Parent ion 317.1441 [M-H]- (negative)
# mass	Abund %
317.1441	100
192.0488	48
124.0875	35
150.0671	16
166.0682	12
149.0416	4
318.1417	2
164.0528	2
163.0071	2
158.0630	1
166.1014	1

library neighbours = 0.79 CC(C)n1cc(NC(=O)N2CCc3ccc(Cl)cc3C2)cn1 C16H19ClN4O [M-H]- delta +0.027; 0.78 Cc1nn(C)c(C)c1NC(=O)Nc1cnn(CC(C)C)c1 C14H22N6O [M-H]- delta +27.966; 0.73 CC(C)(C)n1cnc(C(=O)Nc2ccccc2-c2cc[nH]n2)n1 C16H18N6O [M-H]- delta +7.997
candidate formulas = C16H22N4OS (-0.2 ppm), C9H19FN10S (+4.7 ppm), C12H22N4O6 (-8.0 ppm); 33 CHNOPSFCl formulas within 10 ppm
formula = C16H22N4OS
precursor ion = C16H21N4OS-
smiles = CCc1nn(C)cc1NC(=O)N1CCc2sccc2C1CC
instrument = Bruker timsTOF Pro 2
collision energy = 20 eV
ccs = 181.7
